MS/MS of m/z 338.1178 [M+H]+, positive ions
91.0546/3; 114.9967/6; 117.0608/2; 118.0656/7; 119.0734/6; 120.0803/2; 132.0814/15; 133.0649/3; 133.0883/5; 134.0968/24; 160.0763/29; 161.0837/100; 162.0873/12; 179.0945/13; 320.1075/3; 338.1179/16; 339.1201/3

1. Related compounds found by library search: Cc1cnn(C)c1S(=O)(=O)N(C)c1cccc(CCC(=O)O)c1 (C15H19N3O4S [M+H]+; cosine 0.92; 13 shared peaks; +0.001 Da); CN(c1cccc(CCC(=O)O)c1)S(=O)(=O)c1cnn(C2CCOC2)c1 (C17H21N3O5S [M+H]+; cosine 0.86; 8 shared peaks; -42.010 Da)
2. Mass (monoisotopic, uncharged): 337.1096
3. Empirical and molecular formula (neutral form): C15H19N3O4S
4. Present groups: carboxylic acid; aniline nitrogen; sulfonamide; benzene ring; pyrazole
5. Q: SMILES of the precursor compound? CCn1nccc1S(=O)(=O)N(C)c1cccc(CCC(=O)O)c1
6. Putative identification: 3-[3-(N-methyl-1-ethyl-1H-pyrazole-5-sulfonamido)phenyl]propanoic acid
7. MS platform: Bruker timsTOF Pro 2
8. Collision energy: 20/40/60 eV combined
9. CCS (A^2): 167.5
